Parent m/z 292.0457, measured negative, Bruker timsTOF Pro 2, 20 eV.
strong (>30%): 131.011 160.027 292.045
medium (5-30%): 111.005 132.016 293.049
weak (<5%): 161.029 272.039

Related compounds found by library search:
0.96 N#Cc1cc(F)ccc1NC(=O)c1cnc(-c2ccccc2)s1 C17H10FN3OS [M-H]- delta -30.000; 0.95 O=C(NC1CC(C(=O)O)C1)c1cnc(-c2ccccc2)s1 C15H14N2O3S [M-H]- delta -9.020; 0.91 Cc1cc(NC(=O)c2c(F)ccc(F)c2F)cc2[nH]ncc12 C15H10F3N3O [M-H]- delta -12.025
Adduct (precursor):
[M-H]-
Write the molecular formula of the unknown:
C12H6F3N5O
Report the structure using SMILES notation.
O=C(Nc1ccnc2ncnn12)c1c(F)cc(F)cc1F
